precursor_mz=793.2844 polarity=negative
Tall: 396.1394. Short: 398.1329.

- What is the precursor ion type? [2M-H]-
- Best-fit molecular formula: C21H23N3O3S
- Instrument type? Bruker timsTOF Pro 2
- Which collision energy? 40 eV
- CCS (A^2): 264.6
